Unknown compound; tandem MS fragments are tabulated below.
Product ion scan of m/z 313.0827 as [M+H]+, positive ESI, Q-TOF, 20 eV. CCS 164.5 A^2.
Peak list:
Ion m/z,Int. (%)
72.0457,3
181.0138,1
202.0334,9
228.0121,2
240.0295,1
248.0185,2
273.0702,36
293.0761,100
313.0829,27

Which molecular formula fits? C14H14F2N2O2S
2D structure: CN(C)C(=O)Cc1nc(-c2ccccc2OC(F)F)cs1
